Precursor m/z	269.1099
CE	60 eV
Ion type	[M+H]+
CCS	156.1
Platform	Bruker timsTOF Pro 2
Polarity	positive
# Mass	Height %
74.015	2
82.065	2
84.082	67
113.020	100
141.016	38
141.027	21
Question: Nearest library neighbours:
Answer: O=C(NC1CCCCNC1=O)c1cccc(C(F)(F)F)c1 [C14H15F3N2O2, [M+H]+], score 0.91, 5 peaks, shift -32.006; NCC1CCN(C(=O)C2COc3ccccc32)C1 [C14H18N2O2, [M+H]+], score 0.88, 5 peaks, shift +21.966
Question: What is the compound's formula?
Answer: C13H14F2N2O2
Question: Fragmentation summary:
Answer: 141.016 C7H3F2O+, 113.020 C6H3F2+, 84.082 C5H10N+
Question: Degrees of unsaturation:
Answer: 7
Question: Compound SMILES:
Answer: O=C(NC1CCCCNC1=O)c1cc(F)ccc1F
